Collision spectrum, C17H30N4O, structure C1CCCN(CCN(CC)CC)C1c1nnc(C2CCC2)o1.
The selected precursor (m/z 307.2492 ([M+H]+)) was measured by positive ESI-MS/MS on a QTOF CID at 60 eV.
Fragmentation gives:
{"masses": [72.0810, 86.0967, 98.0964, 100.1125, 110.0967, 112.1126, 125.0715, 153.1028],
 "heights": [224, 76, 41, 999, 35, 126, 28, 40]}
CCS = 176.1
